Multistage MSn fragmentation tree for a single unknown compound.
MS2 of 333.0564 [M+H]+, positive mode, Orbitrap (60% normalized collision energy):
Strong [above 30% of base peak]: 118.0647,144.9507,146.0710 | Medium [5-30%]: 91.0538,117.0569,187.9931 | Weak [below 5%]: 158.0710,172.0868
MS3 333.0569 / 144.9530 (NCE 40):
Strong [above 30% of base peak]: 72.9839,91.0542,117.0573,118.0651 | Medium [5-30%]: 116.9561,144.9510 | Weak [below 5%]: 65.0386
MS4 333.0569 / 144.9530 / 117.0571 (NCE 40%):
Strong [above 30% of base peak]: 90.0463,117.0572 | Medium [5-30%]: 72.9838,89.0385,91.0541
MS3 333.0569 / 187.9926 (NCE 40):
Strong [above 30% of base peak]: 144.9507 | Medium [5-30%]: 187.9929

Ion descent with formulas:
C15H14ClN4OS+, minus C8H7N3 gives C7H7ClNOS+
Question: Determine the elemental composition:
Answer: C15H13ClN4OS
Question: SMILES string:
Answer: O=C(NCCn1ccc(-c2ccncc2)n1)c1ccc(Cl)s1
